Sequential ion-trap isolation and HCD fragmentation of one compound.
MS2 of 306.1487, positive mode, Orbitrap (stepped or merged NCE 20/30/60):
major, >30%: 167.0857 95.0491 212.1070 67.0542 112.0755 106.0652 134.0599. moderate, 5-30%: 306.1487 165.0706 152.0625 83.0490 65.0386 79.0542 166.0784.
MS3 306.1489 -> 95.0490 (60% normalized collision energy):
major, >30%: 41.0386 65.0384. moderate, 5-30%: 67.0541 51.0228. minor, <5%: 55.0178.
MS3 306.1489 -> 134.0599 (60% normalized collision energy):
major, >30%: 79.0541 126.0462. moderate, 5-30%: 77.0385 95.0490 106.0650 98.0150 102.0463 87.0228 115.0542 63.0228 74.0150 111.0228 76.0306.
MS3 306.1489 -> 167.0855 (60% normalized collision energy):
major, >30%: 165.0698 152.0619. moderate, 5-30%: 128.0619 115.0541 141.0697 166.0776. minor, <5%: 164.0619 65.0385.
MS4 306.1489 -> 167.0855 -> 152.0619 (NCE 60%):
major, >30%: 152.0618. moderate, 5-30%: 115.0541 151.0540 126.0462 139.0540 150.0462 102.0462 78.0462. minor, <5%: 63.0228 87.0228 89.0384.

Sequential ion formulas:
C20H20NO2+ -(C14H13NO)-> C6H7O+
C20H20NO2+ -(C12H12O)-> C8H8NO+
C20H20NO2+ -(C7H9NO2)-> C13H11+ -(CH3)-> C12H8+
Ionization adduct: [M+H]+
Molecular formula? C20H19NO2
Canonical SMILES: c1ccccc1C(C(=O)NCCc1ccoc1)c1ccccc1
